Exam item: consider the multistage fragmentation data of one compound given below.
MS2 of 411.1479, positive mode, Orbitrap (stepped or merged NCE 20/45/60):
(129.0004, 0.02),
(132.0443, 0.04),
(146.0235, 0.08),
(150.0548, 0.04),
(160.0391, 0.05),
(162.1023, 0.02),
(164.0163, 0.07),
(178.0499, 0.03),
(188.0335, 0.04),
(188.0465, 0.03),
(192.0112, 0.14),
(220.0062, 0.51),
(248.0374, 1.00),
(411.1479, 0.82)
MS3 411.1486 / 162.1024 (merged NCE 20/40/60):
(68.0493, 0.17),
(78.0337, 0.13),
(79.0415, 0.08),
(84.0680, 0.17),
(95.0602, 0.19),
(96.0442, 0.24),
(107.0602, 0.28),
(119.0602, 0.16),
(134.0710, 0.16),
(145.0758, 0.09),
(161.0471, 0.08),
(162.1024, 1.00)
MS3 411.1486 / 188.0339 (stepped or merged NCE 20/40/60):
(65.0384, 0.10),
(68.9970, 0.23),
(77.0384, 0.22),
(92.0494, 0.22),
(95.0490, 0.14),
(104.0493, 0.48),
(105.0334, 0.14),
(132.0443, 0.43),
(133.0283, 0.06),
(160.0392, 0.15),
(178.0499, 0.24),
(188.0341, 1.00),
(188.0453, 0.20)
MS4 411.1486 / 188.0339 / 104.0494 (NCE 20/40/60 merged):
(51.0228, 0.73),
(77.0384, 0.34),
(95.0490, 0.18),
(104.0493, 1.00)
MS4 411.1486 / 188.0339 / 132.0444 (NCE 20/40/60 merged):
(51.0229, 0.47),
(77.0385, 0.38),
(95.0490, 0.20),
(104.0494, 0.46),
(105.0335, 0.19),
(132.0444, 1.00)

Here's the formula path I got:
C21H23N4O3S+, minus C12H11NO3S gives C9H12N3+
C21H23N4O3S+, minus C11H17N3S gives C10H6NO3+, minus C3O3 gives C7H6N+
C21H23N4O3S+, minus C11H17N3S gives C10H6NO3+, minus C2O2 gives C8H6NO+
adduct	[M+H]+
formula	C21H22N4O3S
smiles	O=C(Nc1cccc(C(=O)N2CCN(c3ccccn3)CC2)c1)C1=CSCCO1
name	N-{3-[4-(PYRIDIN-2-YL)PIPERAZINE-1-CARBONYL]PHENYL}-5,6-DIHYDRO-1,4-OXATHIINE-2-CARBOXAMIDE
